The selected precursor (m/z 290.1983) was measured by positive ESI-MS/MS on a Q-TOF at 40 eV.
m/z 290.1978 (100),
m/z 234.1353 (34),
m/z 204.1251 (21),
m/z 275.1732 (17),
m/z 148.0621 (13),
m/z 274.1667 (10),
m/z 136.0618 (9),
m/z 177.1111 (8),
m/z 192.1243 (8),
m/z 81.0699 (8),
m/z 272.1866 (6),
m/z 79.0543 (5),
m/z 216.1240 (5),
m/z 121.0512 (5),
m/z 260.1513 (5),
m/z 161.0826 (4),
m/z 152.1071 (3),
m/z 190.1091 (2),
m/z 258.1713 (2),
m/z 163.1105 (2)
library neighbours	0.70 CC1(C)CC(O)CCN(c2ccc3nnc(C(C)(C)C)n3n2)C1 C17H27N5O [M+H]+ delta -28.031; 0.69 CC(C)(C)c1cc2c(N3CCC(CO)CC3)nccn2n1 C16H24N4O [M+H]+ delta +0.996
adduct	[M+H]+
candidate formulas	C15H23N5O (+2.6 ppm), C13H28N3O2P (-3.1 ppm), C14H27NO5 (+7.3 ppm), C12H27N5OS (-9.0 ppm); 8 CHNOPSFCl formulas within 10 ppm
formula	C15H23N5O
precursor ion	C15H24N5O+
neutral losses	CH3 (a methyl radical) to 275.1732; C4H8 (butene) to 234.1353
rdbe	7
smiles	CC(C)(C)c1nnc2ccc(NCC3CCC(O)C3)nn12
